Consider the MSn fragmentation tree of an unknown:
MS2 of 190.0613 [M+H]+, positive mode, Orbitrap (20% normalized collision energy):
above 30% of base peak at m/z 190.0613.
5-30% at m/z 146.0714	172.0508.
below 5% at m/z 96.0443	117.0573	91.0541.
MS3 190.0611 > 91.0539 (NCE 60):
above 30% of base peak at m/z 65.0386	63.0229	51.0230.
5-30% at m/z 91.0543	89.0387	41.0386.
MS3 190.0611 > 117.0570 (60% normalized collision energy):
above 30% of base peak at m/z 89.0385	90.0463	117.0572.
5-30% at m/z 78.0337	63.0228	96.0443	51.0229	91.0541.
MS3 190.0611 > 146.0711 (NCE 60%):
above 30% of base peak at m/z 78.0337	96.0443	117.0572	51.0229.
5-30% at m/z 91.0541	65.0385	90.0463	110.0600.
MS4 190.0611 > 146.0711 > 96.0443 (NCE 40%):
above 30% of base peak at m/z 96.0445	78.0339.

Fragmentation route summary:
C9H8N3O2+ -(CO2)-> C8H8N3+
Formula	C9H7N3O2
Smiles	O=C(O)c1cnn(-c2ccccn2)c1
